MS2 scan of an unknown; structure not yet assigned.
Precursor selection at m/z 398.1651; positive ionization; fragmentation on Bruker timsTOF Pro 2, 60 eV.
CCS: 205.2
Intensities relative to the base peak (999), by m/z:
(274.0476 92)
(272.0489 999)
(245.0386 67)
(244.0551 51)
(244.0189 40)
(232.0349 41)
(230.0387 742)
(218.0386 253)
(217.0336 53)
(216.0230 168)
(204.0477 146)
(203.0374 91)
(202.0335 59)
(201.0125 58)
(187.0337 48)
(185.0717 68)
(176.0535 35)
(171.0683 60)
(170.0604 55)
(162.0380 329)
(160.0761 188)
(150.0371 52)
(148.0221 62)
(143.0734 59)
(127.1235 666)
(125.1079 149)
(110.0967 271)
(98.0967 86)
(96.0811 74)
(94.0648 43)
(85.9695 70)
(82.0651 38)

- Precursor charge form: [M+H]+
- Calc. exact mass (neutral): 397.1572
- Give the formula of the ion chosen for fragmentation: C20H24N5O2S+
- Neutral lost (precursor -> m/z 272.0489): C7H14N2
- Molecular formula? C20H23N5O2S
- Propose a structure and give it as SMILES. O=C1CCc2cc(-c3csc(NC(=O)N4CCC5CNCC5C4)n3)ccc2N1
